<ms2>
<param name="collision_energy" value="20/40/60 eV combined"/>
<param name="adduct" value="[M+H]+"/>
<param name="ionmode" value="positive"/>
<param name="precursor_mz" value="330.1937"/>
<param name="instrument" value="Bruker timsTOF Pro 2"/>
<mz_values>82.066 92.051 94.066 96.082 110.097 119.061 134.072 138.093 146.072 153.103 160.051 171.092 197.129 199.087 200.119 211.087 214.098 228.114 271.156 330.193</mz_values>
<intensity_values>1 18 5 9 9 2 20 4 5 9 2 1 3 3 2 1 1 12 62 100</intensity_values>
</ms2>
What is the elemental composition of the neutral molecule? C17H23N5O2
Major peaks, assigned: 271.156 C15H19N4O+, 228.114 C13H14N3O+, 153.103 C8H13N2O+, 134.072 C7H8N3+, 92.051 C6H6N+
Which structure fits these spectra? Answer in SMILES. CNC(=O)CN1CCC(Cc2nc(-c3cccc(C)n3)no2)CC1
